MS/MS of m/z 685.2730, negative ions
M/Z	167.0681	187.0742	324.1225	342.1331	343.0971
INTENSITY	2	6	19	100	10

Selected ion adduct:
[2M-H]-
Uncharged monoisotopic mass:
343.1395
Molecular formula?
C17H20F3NO3
Anyone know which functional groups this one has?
carboxylic acid; amide; benzene ring; trifluoromethyl
Assigned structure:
CC(C)(CNC(=O)C1CCC1C(=O)O)c1ccc(C(F)(F)F)cc1
Instrument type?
Bruker timsTOF Pro 2
Collision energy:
20/40/60 eV combined
CCS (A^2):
252.4
